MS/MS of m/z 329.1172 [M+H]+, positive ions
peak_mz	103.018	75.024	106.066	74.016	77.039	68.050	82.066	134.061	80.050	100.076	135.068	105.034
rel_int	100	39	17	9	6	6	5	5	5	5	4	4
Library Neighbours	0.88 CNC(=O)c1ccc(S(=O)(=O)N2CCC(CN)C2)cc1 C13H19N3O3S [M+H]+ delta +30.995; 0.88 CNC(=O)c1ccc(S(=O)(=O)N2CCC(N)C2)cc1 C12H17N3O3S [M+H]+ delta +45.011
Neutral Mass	328.1093
Formula	C14H20N2O5S
Smiles	CNC(=O)c1ccc(S(=O)(=O)N2CC(OC)CC2CO)cc1
Instrument	Bruker timsTOF Pro 2
Collision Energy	60 eV
Ccs	173.3
